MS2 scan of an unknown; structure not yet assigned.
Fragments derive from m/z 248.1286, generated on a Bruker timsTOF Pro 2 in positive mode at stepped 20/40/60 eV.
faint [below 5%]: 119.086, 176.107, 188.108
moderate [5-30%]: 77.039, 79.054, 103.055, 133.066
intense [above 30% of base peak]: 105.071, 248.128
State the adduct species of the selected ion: [M+H-CH3OH]+
What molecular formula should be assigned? C15H21NO4
Write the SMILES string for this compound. COCCN(CCC(=O)O)C(=O)c1cc(C)cc(C)c1
